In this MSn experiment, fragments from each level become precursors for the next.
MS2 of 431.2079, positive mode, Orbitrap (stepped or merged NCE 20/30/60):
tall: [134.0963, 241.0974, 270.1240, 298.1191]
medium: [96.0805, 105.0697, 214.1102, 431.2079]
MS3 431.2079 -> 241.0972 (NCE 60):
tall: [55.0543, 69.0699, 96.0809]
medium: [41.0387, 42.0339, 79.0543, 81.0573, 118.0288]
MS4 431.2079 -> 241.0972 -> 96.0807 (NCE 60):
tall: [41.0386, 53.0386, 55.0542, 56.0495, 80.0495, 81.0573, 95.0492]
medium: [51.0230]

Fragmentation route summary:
C25H27N4O3+ -(C11H14N2O)-> C14H13N2O2+
1. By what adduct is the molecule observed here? [M+H]+
2. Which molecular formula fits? C25H26N4O3
3. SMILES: O=C(NCC(=O)N1CCc2ccccc2C1)c1ccc2c(=O)n3c(nc2c1)CCCCC3
